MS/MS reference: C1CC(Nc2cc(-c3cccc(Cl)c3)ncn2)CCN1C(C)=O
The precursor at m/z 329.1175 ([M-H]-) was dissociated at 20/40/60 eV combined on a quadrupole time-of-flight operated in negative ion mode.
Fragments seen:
203.038 6 C11H8ClN2-
204.034 41 C10H7ClN3-
230.049 10 C12H9ClN3-
287.108 100 C15H16ClN4-
329.118 94 C17H18ClN4O-
CCS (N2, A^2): 186.1
